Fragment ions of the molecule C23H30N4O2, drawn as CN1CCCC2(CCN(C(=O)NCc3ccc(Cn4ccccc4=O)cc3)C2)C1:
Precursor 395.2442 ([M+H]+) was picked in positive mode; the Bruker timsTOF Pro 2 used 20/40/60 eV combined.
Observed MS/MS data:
110.097;24 (C7H12N+), 122.097;28 (C8H12N+), 124.112;55 (C8H14N+), 126.128;41 (C8H16N+), 138.091;25 (C8H12NO+), 146.061;50 (C9H8NO+), 153.139;43 (C9H17N2+), 155.155;500 (C9H19N2+), 181.134;999 (C10H17N2O+), 198.093;175 (C13H12NO+), 300.208;204 (C18H26N3O+), 395.245;982 (C23H31N4O2+)
Ion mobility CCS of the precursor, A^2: 263.7
